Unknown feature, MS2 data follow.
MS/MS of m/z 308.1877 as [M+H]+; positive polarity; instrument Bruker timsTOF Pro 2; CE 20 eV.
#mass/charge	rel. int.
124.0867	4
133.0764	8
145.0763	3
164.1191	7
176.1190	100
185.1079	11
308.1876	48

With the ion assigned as [M+H]+, the free molecule has mass 308.1877 - 1.0073 = 307.1804.
Considering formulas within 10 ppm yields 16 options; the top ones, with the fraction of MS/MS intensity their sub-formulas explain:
C15H22FN5O -1.4 ppm, 100%
C18H21N5 +2.4 ppm, 100%
C15H25N5S -8.6 ppm, 100%
Parsimony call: C18H21N5 (+2.4 ppm, RDBE 11) beats C15H25N5S, which covers the fragments equally but needs more heteroatom kinds.
The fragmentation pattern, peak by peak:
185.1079 C12H13N2+, loss of C6H9N3
176.1190 C10H14N3+, loss of C8H8N2
164.1191 C9H14N3+, loss of C9H8N2
133.0764 C8H9N2+, loss of C10H13N3
124.0867 C6H10N3+, loss of C12H12N2
Likely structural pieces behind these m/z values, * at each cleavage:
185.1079 *C1CCCN1Cc1ccccc1C#N
176.1190 *CCCC(*)c1ccc(N(C)C)nn1
164.1191 *CCC(*)c1ccc(N(C)C)nn1
124.0867 *c1ccc(N(C)C)nn1
The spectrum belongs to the C18H21N5 compound CN(C)c1ccc(C2CCCN2Cc2ccccc2C#N)nn1.
